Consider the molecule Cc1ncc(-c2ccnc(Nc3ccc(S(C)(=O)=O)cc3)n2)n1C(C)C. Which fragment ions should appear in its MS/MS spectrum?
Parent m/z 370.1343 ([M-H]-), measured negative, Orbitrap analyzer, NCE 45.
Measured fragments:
MAJOR: 249.1008; 328.0857
MODERATE: 195.0226; 252.0881; 291.1477; 326.0700; 370.1333
MINOR: 248.0926
